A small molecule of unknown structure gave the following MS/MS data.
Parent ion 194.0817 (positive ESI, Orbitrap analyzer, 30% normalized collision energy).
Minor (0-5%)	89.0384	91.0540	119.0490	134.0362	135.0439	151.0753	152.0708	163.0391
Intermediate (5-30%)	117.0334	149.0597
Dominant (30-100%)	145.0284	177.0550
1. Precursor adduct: [M+H]+
2. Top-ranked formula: C10H11NO3
3. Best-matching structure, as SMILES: COc1cc(C=CC(N)=O)ccc1O
4. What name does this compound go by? Ferulamide
5. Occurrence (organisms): Hypecoum imberbe
